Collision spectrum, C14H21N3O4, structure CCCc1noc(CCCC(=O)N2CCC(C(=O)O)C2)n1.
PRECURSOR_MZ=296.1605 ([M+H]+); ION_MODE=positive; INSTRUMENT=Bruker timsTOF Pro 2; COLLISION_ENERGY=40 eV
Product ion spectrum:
69.010:52[C2HN2O+] 70.067:58[C4H8N+] 85.040:34[C3H5N2O+] 85.078:605[C4H9N2+] 86.026:36[C3H4NO2+] 86.061:184[C4H8NO+] 94.029:33[C5H4NO+] 96.045:106[C5H6NO+] 97.029:129[C5H5O2+] 98.061:999[C5H8NO+] 111.056:429[C5H7N2O+] 114.055:109[C5H8NO2+] 116.071:508[C5H10NO2+] 124.041:79[C6H6NO2+] 139.051:657[C6H7N2O2+] 139.087:68[C7H11N2O+] 142.051:105[C6H8NO3+] 153.104:41[C8H13N2O+] 170.084:45 184.098:813[C9H14NO3+]
Ion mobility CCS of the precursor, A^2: 170.0
